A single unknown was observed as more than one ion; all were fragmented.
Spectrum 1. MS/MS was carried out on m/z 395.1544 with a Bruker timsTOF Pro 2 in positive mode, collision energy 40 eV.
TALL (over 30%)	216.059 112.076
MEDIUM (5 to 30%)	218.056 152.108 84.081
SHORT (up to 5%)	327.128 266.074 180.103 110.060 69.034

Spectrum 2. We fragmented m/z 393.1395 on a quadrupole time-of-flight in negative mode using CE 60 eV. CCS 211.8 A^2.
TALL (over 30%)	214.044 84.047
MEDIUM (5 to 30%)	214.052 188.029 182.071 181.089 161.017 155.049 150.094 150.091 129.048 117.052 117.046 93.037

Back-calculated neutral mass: 394.1471 from 395.1544 as [M+H]+, 394.1468 from 393.1395 as [M-H]-.
FORMULA: C21H22N4O2S
FRAGMENTS: from the [M+H]+ precursor, 327.128 C17H19N4OS+; 216.059 C11H10N3S+; 152.108 C9H14NO+; 112.076 C6H10NO+; 84.081 C5H10N+
SMILES: c1(-c2ccc(NC(=O)C3CCN(C(=O)C4CC4)CC3)cc2)cn2ccsc2n1
